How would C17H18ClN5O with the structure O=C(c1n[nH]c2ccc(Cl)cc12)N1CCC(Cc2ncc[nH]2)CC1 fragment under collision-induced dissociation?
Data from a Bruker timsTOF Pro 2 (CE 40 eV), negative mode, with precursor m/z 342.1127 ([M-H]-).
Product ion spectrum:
342.112|92%
207.020|11%
177.994|2%
164.119|100%
162.103|3%
151.006|91%
149.987|3%
Collision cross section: 179.0
